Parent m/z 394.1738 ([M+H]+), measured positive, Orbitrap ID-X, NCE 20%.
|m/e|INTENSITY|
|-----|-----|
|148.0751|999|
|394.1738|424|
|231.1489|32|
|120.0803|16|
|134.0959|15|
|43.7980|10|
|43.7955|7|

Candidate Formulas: C20H22F3N3O2 (+0.3 ppm), C13H30F2N3O4PS (+0.6 ppm), C12H29FN3O8P (-2.8 ppm), C17H24ClN7O2 (-3.8 ppm), C10H23F4N9OS (-4.4 ppm); 51 CHNOPSFCl formulas within 5 ppm
Formula: C20H22F3N3O2
Fragments: 231.1489 C14H19N2O+; 148.0751 C9H10NO+
Smiles: c1ccc(N(C)C)cc1C(=O)N1CCC(COc2cccc(C(F)(F)F)n2)C1
